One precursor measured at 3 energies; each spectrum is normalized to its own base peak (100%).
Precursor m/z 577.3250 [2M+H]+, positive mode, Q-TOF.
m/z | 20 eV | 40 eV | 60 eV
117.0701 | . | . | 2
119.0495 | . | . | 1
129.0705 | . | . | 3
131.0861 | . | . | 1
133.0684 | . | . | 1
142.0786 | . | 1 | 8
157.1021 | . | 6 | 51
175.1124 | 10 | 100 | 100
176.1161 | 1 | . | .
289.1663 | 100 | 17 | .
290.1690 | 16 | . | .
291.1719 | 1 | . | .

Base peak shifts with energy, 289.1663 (C15H21N4O2+) first, then 175.1124 (C12H15O+) at the top of the ramp.
{"fragments": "289.1663 C15H21N4O2+, 175.1124 C12H15O+, 157.1021 C12H13+", "formula": "C15H20N4O2", "smiles": "C(C)(C)(C)Cc1ccccc1C(=O)NCc1n[nH]c(=O)[nH]1", "name": "2-(2,2-dimethylpropyl)-N-[(5-oxo-4,5-dihydro-1H-1,2,4-triazol-3-yl)methyl]benzamide"}
